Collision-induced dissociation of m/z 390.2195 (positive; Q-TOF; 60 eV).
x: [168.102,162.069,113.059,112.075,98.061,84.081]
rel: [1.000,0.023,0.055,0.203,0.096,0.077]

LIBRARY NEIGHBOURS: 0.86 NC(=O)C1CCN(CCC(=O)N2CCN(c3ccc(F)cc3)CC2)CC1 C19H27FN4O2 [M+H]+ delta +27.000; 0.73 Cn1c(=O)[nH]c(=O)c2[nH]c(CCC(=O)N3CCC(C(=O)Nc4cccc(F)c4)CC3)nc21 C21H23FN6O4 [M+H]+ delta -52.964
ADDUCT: [M+H]+
FORMULA: C21H28FN3O3
GROUPS: amide, benzene ring, piperidine, aryl fluoride
SMILES: c1cc(F)ccc1NC(=O)C1CCN(C(=O)C2CCCCN2C(=O)CC)CC1
